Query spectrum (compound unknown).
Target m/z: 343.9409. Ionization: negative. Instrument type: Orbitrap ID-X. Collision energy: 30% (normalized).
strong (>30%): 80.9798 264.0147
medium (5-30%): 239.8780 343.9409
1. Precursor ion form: [M-H]-
2. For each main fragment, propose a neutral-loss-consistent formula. 264.0147 C12H10NO2S2-, 239.8780 C4H3BrNO2S2-, 80.9798 C4HS-
3. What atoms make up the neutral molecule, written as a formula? C12H12BrNO2S2
4. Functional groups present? sulfonamide, benzene ring, thiophene, aryl bromide
5. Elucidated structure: Cc1ccccc1CNS(=O)(=O)c1ccc(Br)s1
